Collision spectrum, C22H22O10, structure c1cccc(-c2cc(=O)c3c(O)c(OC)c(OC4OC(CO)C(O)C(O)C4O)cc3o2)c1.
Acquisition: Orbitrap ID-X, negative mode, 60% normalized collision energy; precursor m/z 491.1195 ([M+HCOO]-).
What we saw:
intense [>30%]: 267.0289 [C15H7O5-], 268.0367 [C15H8O5-] | moderate [5-30%]: 44.9976 [CHO2-], 224.0470 [C14H8O3-], 239.0340 [C14H7O4-], 283.0602 [C16H11O5-] | faint [<5%]: 269.0443 [C15H9O5-]
